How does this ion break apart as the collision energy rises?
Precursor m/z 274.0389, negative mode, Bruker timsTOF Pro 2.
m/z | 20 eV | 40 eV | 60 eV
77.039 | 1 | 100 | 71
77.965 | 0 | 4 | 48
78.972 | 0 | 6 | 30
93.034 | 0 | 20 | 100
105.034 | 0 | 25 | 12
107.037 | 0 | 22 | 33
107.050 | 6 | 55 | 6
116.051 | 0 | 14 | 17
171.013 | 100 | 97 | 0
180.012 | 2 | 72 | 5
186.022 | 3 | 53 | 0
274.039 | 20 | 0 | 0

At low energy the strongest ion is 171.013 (C7H7O3S-), but at high energy 93.034 (C6H5O-) outgrows it.
Which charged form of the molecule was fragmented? [M-H]-
So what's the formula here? C10H13NO6S
Assigned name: (2R)-3-hydroxy-2-(2-methoxybenzenesulfonamido)propanoic acid
Please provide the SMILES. COc1ccccc1S(=O)(=O)NC(CO)C(=O)O
